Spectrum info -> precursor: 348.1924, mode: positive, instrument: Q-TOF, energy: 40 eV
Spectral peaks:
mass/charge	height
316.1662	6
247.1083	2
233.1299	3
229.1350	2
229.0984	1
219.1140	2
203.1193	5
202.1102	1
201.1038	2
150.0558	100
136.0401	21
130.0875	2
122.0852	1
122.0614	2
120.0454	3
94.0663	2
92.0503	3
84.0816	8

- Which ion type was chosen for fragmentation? [M+H]+
- Formula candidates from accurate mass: C11H22F5N7 (-1.6 ppm), C18H25N3O4 (+1.8 ppm), C16H22FN7O (-5.4 ppm), C16H24F3N3O2 (+8.8 ppm), C23H25NO2 (-9.8 ppm); 34 CHNOPSFCl formulas within 10 ppm
- Which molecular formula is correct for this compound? C18H25N3O4
- For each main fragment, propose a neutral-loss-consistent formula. 150.0558 C8H8NO2+; 136.0401 C7H6NO2+; 84.0816 C5H10N+
- Please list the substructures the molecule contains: amide; methoxy; pyridine; piperidine; morpholine
- Compound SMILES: COc1nc(C)ccc1C(=O)N1CCCCC1C(=O)N1CCOCC1
